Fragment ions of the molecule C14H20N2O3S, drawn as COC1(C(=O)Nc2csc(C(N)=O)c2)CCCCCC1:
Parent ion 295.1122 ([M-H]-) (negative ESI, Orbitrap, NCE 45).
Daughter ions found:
41.9981 1000 [CNO-]
220.0796 695 [C12H14NOS-]
141.0124 630 [C5H5N2OS-]
263.0854 567 [C13H15N2O2S-]
295.1117 236 [C14H19N2O3S-]
192.0845 229 [C11H14NS-]
56.9800 194
186.0919 152
252.1057 141 [C13H18NO2S-]
218.0635 82 [C12H12NOS-]
206.0150 74 [C9H6N2O2S-]
162.0921 63
98.0065 59 [C4H4NS-]
218.1178 38
80.9802 37 [C4HS-]
